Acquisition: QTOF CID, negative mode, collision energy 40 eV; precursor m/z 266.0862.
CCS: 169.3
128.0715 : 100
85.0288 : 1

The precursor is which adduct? [M-H]-. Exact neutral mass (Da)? 267.0929. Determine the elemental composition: C13H17NO3S. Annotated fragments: 128.0715 C6H10NO2-. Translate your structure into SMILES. Cc1ccc(CC(=O)N2CCC(C)(C(=O)O)C2)s1.
